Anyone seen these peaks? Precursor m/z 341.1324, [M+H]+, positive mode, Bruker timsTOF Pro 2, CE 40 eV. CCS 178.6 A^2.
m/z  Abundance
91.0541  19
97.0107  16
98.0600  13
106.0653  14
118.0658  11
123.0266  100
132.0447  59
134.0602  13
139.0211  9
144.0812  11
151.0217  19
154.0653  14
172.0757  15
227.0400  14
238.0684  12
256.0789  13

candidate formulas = C13H26Cl2N4S (-1.2 ppm), C19H20N2O2S (+1.7 ppm), C16H19ClF2N4 (-4.4 ppm), C21H18F2O2 (-6.9 ppm), C11H17ClN10O (-7.1 ppm); 69 CHNOPSFCl formulas within 10 ppm
formula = C19H20N2O2S
smiles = O=C(Nc1cccc(CN2CCCC2=O)c1)c1sccc1C1CC1
